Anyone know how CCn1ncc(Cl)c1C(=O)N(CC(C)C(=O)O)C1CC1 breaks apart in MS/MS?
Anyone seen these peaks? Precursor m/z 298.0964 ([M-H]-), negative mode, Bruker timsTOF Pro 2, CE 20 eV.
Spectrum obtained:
FAINT	102.0115
MODERATE	100.9918 [C3H2ClN2-], 298.0966 [C13H17ClN3O3-]
INTENSE	129.0226 [C5H6ClN2-], 212.0598 [C9H11ClN3O-]
Ion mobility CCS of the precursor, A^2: 165.3
